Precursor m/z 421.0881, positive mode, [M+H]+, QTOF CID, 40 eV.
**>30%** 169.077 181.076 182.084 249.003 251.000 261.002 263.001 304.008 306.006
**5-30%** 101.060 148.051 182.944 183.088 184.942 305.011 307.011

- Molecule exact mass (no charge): 420.0797
- Looking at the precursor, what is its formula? C18H22BrN4O3+
- What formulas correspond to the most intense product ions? 304.008 C13H11BrN3O+, 261.002 C12H10BrN2+, 249.003 C11H10BrN2+, 182.084 C12H10N2+, 169.077 C11H9N2+
- What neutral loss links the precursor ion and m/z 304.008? C5H11NO2
- Based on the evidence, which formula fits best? C18H21BrN4O3
- Chemical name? methyl 4-{[4-(4-bromophenyl)-1H,4H,5H,6H,7H-imidazo[4,5-c]pyridine-5-carbonyl]amino}butanoate
- Structure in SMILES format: COC(=O)CCCNC(=O)N1CCc2[nH]cnc2C1c1ccc(Br)cc1
